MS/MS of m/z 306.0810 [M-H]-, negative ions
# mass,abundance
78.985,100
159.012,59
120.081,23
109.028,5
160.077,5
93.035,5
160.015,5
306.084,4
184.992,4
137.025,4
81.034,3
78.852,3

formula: C15H17NO4S
fragments: 184.992 C7H5O4S-, 160.077 C10H10NO-, 159.012 C6H7O3S-, 120.081 C8H10N-, 78.985 CH3O2S-
smiles: Cc1cc(C)cc(NC(=O)CS(=O)(=O)c2ccoc2C)c1
name: N-(3,5-dimethylphenyl)-2-[(2-methylfuran-3-yl)sulfonyl]acetamide
instrument: Bruker timsTOF Pro 2
collision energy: 20/40/60 eV combined
ccs: 178.9
